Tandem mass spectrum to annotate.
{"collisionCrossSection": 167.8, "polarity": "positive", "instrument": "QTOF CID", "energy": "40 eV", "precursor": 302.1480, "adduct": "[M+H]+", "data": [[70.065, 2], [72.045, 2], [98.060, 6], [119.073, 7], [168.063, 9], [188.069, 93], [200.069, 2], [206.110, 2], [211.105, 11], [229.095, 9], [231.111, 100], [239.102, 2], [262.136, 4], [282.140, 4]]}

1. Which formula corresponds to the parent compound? C14H18F3N3O
2. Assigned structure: c1(N2CCN(C(=O)C(C)N)CC2)ccc(C(F)(F)F)cc1
